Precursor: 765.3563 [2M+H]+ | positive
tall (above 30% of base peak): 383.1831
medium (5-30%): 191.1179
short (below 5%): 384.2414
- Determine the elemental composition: C19H22N6O3
- Which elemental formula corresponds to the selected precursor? C38H45N12O6+
- SMILES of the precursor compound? Cn1c(=O)c2nc(CN3CCNC(=O)CC3c3ccccc3)[nH]c2n(C)c1=O
- Instrument: Bruker timsTOF Pro 2
- Which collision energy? 20 eV
- Collision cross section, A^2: 260.8
